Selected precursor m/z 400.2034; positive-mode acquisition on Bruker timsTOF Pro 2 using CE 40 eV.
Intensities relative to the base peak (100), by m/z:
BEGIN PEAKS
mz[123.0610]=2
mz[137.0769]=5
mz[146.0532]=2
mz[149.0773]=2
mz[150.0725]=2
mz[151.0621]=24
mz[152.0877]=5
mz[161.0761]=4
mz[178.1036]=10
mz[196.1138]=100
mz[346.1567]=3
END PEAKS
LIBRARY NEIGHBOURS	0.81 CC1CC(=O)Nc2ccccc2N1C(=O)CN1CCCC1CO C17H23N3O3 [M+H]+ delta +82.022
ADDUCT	[M+H]+
NEUTRAL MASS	399.1958
CANDIDATE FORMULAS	C22H26FN3O3 (+0.8 ppm), C22H29ClF3N (+5.2 ppm), C17H32F3N3S2 (-7.1 ppm), C23H24F3N3 (+9.7 ppm); 79 CHNOPSFCl formulas within 10 ppm
FORMULA	C22H26FN3O3
FRAGMENTS	196.1138 C11H15FNO+, 178.1036 C11H13FN+, 161.0761 C11H10F+, 152.0877 C9H11FN+, 137.0769 C9H10F+
GROUPS	urea, benzene ring, pyridine, morpholine, aryl fluoride
NAME	N-{[2-(cyclopropylmethoxy)pyridin-4-yl]methyl}-2-(4-fluoro-3-methylphenyl)morpholine-4-carboxamide
SMILES	Cc1cc(C2CN(C(=O)NCc3ccnc(OCC4CC4)c3)CCO2)ccc1F
